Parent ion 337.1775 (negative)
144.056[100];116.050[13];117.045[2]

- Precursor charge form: [M-H]-
- What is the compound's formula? C18H22N6O
- SMILES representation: CC(C)c1cc(C(=O)NCCn2cc(-c3ccccc3)nn2)n(C)n1
- MS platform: Orbitrap ID-X
- Energy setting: NCE 30
